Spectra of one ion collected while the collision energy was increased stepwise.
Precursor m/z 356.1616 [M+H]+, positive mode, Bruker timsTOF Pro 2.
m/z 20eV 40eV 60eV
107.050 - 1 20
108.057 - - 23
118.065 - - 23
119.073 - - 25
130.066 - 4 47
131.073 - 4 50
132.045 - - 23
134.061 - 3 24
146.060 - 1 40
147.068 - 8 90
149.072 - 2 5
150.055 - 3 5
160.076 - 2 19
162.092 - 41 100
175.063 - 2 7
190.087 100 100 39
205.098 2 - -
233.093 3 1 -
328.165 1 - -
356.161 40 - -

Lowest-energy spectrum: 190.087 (C11H12NO2+) on top. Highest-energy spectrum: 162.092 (C10H12NO+) on top.
Fragments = 190.087 C11H12NO2+; 162.092 C10H12NO+; 160.076 C10H10NO+; 147.068 C9H9NO+; 146.060 C9H8NO+; 134.061 C8H8NO+; 132.045 C8H6NO+; 131.073 C9H9N+
Formula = C19H21N3O4
Smiles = COc1cccc(N2CC(NC(=O)c3noc4c3CCCC4)CC2=O)c1
